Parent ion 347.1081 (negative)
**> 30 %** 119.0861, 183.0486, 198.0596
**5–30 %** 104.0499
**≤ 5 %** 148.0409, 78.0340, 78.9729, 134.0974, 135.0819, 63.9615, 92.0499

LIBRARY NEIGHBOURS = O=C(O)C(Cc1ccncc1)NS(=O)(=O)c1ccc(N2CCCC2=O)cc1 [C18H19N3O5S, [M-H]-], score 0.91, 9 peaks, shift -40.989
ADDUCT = [M-H]-
NEUTRAL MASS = 348.1144
FORMULA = C17H20N2O4S
PRECURSOR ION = C17H19N2O4S-
SMILES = Cc1cc(C)c(S(=O)(=O)NC(Cc2ccncc2)C(=O)O)c(C)c1
INSTRUMENT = Bruker timsTOF Pro 2
COLLISION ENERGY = 40 eV
CCS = 179.8
